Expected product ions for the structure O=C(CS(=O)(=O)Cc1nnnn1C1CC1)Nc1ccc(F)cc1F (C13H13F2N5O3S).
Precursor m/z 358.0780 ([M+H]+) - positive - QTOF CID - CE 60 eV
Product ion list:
(83.0294,27%), (101.0200,25%), (110.0405,86%) C6H5FN+, (122.0404,21%) C7H5FN+, (127.0356,39%), (128.0312,69%) C6H4F2N+, (129.0386,27%), (130.0468,100%) C6H6F2N+, (142.0475,24%) C7H6F2N+, (152.0514,13%), (153.0387,37%), (170.0792,9%)
Ion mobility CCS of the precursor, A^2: 173.9
